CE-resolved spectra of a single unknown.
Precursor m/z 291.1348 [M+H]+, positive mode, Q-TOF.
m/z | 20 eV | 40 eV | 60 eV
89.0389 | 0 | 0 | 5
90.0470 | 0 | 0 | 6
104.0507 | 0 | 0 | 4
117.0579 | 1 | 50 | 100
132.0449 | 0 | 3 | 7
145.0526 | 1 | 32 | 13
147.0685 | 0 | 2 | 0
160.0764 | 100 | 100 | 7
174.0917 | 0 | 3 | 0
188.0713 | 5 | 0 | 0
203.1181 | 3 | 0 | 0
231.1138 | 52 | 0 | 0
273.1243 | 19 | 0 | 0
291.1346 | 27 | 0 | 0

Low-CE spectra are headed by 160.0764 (C10H10NO+); high-CE spectra are headed by 117.0579 (C8H7N+).
Question: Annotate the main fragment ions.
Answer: 273.1243 C15H17N2O3+; 231.1138 C13H15N2O2+; 160.0764 C10H10NO+; 145.0526 C9H7NO+; 117.0579 C8H7N+
Question: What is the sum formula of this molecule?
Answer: C15H18N2O4
Question: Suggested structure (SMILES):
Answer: COc1ccc2c(ccn2CC(=O)NC(C)CC(=O)O)c1
